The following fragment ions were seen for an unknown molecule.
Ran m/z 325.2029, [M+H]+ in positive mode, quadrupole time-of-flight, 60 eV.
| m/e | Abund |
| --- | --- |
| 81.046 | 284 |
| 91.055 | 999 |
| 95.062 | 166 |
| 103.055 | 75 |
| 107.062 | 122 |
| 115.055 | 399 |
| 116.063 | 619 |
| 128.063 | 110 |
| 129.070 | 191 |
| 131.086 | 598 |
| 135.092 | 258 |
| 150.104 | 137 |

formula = C19H24N4O
smiles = O=C(NCc1ccc(C2CC2)cc1)N1CCC(c2ccn[nH]2)CC1
